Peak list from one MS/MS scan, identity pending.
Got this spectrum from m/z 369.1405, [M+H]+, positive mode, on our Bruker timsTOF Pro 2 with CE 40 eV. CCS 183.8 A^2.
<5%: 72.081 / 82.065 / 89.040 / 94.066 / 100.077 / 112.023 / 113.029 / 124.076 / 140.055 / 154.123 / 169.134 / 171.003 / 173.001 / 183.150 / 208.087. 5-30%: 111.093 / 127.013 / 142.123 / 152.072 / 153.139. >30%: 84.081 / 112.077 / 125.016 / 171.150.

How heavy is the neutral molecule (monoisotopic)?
368.1325
Proposed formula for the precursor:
C18H26ClN2O2S+
Write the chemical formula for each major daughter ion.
171.150 C9H19N2O+, 112.077 C6H10NO+, 84.081 C5H10N+
Annotation, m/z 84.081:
C5H10N+
Which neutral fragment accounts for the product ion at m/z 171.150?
C9H7ClOS
Motif-indicating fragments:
84.081 = tetrahydropyridinium (piperidine type)
Formula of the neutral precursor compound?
C18H25ClN2O2S
How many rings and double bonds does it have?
7
What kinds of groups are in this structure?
amide, thioether, benzene ring, piperidine, aryl chloride
Translate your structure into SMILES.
CCCNC(=O)C1CCCN(C(=O)CSCc2cccc(Cl)c2)C1
